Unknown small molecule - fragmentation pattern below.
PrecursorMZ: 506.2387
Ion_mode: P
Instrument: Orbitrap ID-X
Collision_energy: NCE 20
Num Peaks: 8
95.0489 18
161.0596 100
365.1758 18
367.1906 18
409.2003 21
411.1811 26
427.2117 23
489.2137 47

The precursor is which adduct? [M+NH4]+
Which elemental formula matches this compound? C26H32O9
Give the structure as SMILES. CC1(C)OC(=O)CC(O)C2(C)C1CC(=O)C1(C)C2C(O)CC2(C)C(c3ccoc3)OC(=O)C3OC321
Reported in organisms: Clausena excavata
